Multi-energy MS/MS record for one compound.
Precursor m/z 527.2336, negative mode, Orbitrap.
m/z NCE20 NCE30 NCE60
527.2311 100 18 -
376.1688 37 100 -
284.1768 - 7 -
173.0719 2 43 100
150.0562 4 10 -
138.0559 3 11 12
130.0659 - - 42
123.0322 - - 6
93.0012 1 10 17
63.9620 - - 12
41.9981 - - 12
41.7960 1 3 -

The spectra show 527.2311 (C27H35N4O5S-) as the strongest signal at low energy, with 173.0719 (C10H9N2O-) taking its place at high energy.
- What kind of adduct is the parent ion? [M-H]-
- Fragmentation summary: 376.1688 C19H26N3O3S-, 173.0719 C10H9N2O-, 138.0559 C7H8NO2-, 130.0659 C9H8N-, 93.0012 C2H5O2S-, 63.9620 O2S-, 41.9981 CNO-
- Which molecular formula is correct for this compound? C27H36N4O5S
- Compound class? Organoheterocyclic compounds > Indoles and derivatives > Indolecarboxylic acids and derivatives
- Annotated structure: C(C)S(=O)(=O)N1CCC(C(C)n2c(C)c(C(=O)NCc3c(OC)cc(C)[nH]c3=O)c3ccccc32)CC1
